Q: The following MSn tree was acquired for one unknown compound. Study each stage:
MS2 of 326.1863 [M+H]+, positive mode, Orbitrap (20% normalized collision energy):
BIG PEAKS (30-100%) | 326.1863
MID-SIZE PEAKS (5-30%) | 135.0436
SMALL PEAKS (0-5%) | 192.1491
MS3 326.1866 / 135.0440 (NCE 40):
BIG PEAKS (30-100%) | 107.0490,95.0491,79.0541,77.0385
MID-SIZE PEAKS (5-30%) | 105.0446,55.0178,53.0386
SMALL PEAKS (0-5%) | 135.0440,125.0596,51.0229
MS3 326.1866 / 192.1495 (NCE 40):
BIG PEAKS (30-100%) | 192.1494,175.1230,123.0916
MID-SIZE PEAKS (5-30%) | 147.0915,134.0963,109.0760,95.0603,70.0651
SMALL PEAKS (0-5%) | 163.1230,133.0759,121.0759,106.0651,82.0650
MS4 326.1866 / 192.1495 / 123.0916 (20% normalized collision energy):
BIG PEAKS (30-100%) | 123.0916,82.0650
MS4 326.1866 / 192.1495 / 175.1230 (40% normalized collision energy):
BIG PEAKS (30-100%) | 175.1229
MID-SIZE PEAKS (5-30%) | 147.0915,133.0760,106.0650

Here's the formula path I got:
C19H24N3O2+, minus C11H17N3 gives C8H7O2+
C19H24N3O2+, minus C8H6O2 gives C11H18N3+, minus C4H7N gives C7H11N2+
C19H24N3O2+, minus C8H6O2 gives C11H18N3+, minus H3N gives C11H15N2+
Which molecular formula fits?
C19H23N3O2
Write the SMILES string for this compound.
Cc1ccc(O)cc1C(=O)N1CCCC2c3ncn(C)c3CCC21
